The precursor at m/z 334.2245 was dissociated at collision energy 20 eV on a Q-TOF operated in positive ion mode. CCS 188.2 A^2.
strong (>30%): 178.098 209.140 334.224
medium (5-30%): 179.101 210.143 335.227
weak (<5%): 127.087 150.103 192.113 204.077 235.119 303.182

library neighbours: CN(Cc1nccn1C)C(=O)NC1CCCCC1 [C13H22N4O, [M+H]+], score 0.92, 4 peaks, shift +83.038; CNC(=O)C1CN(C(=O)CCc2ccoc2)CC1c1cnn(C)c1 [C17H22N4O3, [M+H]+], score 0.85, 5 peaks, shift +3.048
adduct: [M+H]+
neutral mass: 333.2165
candidate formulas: C14H28FN5O3 (-1.2 ppm), C17H27N5O2 (+2.2 ppm), C14H28F5N3 (-9.3 ppm); 13 CHNOPSFCl formulas within 10 ppm
formula: C17H27N5O2
groups: lactam; urea; pyrazole
smiles: CN1C(=O)CCC(NC(=O)NC2CCCCC2)C1c1ccnn1C
